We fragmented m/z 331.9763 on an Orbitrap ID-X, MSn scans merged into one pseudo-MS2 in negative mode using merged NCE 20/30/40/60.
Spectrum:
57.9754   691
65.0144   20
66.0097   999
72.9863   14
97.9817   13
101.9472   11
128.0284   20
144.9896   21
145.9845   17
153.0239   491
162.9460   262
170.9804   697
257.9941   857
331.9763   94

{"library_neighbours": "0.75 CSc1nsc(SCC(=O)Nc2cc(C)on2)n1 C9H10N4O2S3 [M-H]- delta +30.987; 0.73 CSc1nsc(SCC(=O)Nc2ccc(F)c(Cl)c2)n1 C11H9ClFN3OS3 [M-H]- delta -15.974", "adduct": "[M-H]-", "formula": "C9H11N5OS4", "fragments": "257.9941 C7H8N5S3-, 162.9460 C3H3N2S3-, 57.9754 CNS-", "groups": "amide; thioether", "smiles": "CCc1nnc(NC(=O)CSc2nc(SC)ns2)s1"}
